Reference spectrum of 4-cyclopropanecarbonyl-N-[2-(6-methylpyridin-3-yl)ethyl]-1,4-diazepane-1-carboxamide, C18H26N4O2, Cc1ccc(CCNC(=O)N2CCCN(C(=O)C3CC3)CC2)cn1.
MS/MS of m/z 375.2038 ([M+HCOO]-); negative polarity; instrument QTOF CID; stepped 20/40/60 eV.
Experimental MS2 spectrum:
strong (>30%): 167.118 [C9H15N2O-] 329.198 [C18H25N4O2-]
medium (5-30%): 84.046 [C4H6NO-]
weak (<5%): 70.066 [C4H8N-] 331.122
